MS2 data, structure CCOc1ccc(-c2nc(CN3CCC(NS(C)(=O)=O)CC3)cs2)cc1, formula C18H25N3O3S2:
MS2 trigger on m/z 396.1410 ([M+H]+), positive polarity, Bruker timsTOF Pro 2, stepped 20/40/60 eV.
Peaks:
moderate [5–30 %]:
70.9954,120.0449,148.0762,163.0217,190.0325 [C10H8NOS+],220.0630
major [> 30 %]:
218.0639 [C12H12NOS+],396.1421 [C18H26N3O3S2+]
